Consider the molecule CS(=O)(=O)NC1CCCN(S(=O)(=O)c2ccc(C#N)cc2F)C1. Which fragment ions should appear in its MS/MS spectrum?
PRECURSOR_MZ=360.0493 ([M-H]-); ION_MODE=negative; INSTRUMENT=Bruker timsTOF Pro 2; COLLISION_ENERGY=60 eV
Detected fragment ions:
- Large, over 30%: 141.9954, 102.0342 [C7H4N-], 100.0169, 79.0368, 78.0348 [C5H4N-]
- Medium, 5 to 30%: 150.0997, 120.0291, 117.0461
- Small, up to 5%: 143.0073
Ion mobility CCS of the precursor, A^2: 182.2
